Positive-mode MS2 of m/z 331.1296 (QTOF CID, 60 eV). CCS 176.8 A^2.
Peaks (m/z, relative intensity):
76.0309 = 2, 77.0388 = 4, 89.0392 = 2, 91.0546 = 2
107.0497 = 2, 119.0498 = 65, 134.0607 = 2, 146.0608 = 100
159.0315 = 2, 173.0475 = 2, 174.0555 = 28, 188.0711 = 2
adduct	[M+H]+
formula	C17H18N2O5
precursor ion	C17H19N2O5+
fragments	174.0555 C10H8NO2+, 146.0608 C9H8NO+, 77.0388 C6H5+
rdbe	10
smiles	COc1ccc(-c2nc(C(=O)N3CCCC3C(=O)O)c(C)o2)cc1
